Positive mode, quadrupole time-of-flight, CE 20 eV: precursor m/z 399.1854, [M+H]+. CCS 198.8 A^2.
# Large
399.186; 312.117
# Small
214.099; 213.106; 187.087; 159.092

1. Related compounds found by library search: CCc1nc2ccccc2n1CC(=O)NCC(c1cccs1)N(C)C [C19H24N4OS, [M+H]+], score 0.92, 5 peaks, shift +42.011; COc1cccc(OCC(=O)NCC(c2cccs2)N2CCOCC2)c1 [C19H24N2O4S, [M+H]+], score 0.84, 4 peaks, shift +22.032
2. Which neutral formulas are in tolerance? C21H23F5N2 (0.0 ppm), C21H32ClO3P (+0.9 ppm), C21H26N4O2S (+1.2 ppm); 101 CHNOPSFCl formulas within 10 ppm
3. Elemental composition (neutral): C21H26N4O2S
4. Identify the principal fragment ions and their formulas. 312.117 C17H18N3OS+; 187.087 C11H11N2O+
5. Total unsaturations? 11
6. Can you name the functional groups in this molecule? amide; tertiary amine; benzene ring; morpholine; thiophene; imidazole
7. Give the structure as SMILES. CCc1nc2ccccc2n1CC(=O)NCC(c1cccs1)N1CCOCC1
8. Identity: 2-(2-ethyl-1H-1,3-benzodiazol-1-yl)-N-[2-(morpholin-4-yl)-2-(thiophen-2-yl)ethyl]acetamide
